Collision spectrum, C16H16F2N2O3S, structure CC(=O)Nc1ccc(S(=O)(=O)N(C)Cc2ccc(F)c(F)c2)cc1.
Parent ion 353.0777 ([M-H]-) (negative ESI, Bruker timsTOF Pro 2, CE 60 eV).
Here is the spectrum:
mzs <- c(91.042, 104.039, 118.031, 133.053, 134.025, 147.055)
intensities <- c(0.14, 0.04, 0.81, 1.00, 0.34, 0.06)
CCS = 193.8
